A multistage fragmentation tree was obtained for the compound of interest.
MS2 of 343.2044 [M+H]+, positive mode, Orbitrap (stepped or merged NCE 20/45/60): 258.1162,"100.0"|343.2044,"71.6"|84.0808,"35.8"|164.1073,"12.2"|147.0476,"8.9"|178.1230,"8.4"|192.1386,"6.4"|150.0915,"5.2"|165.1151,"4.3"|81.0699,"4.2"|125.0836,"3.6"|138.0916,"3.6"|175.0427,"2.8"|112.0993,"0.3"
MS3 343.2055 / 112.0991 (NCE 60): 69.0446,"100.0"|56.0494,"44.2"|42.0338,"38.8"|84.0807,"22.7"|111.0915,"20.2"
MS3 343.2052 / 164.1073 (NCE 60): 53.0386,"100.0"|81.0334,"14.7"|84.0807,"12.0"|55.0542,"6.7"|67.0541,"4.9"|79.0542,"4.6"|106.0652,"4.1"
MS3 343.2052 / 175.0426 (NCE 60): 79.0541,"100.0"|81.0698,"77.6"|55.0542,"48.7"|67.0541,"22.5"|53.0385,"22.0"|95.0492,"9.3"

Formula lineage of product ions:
C17H31N2O3S+, minus C11H19O3S gives C6H12N2+
C17H31N2O3S+, minus C7H17NO2S gives C10H14NO+
C17H31N2O3S+, minus C10H20N2 gives C7H11O3S+
Question: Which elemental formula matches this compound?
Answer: C17H30N2O3S
Question: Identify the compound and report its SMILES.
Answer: C1(CC(=O)N2CCCC2CN2CCCCC2)CCCS(=O)(=O)C1
